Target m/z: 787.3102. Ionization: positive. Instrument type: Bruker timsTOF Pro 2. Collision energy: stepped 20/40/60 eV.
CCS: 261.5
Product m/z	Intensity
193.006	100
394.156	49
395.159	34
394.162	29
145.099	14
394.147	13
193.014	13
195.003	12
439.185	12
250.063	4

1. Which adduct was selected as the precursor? [2M+H]+
2. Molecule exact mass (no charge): 393.1511
3. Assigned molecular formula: C22H23N3O2S
4. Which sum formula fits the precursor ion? C44H47N6O4S2+
5. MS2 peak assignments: 193.006 C8H5N2O2S+, 145.099 C11H13+
6. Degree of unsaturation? 13
7. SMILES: Cc1ccccc1C1CC(N(C(=O)c2cnc3scc(C)n3c2=O)C2CC2)C1
8. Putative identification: N-cyclopropyl-3-methyl-N-[3-(2-methylphenyl)cyclobutyl]-5-oxo-5H-[1,3]thiazolo[3,2-a]pyrimidine-6-carboxamide
